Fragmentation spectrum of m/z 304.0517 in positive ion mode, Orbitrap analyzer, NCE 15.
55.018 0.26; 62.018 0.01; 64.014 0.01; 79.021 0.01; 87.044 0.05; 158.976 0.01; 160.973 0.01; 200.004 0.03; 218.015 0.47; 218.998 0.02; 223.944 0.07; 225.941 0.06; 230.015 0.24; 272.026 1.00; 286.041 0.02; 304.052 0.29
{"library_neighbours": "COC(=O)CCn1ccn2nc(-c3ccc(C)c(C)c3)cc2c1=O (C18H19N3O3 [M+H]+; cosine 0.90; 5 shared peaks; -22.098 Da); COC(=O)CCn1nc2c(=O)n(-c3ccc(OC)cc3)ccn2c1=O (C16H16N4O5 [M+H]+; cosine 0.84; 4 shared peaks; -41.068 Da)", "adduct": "[M+H]+", "formula": "C11H14ClN3O3S", "neutral_losses": "CH4O (methanol) to 272.026", "groups": "ester; amide; methoxy; thioether; pyrimidine; aryl chloride", "smiles": "c1(C(=O)NCCC(=O)OC)nc(SCC)ncc1Cl"}
